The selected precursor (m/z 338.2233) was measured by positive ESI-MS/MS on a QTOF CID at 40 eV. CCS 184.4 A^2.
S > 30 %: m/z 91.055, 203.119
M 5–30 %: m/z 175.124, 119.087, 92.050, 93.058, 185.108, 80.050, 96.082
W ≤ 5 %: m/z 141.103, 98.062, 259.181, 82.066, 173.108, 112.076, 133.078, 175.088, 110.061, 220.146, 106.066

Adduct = [M+H]+
Formula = C21H27N3O
Smiles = CCC(NC(=O)C1CCN(Cc2ccncc2)CC1)c1ccccc1
